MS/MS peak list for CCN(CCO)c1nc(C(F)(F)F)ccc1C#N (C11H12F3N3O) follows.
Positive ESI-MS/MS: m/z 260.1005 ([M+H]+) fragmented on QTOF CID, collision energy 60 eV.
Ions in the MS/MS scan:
m, 5–30 %: 75.0044,90.0339,91.0298,96.0244,127.0295 [C8H3N2+],141.0267,146.0216 [C6H3F3N+],154.0407,167.0422,168.0376,174.0471,193.0457
s, > 30 %: 103.0299,117.0449,118.0409,126.0160,129.0450 [C8H5N2+],143.0487,144.0560 [C8H6N3+],147.0359
